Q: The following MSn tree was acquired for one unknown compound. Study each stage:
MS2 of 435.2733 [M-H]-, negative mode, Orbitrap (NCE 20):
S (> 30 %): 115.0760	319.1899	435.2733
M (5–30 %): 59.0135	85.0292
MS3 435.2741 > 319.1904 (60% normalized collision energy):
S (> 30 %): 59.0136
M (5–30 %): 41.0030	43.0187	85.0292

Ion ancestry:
C25H39O6- -(C6H12O2)-> C19H27O4-
Identify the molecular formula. C25H40O6. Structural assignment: CCC(C)(C)C(=O)OC1CC(C)C=C2C=CC(C)C(CCC(O)CC(O)CC(=O)O)C21. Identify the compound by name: Simvastatin acid.
